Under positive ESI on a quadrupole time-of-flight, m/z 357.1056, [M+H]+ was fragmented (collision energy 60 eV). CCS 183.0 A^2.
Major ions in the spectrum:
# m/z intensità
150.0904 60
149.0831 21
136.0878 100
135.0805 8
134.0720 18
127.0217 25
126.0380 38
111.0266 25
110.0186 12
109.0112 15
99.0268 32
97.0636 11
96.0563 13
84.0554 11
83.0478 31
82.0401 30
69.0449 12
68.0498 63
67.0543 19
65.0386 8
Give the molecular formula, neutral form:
C14H20N4O3S2
Elucidated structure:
O(C)Cc1nc2n(n1)CCCC2NS(=O)(=O)c1cc(C)c(C)s1
Proposed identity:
N-[2-(methoxymethyl)-5H,6H,7H,8H-[1,2,4]triazolo[1,5-a]pyridin-8-yl]-4,5-dimethylthiophene-2-sulfonamide
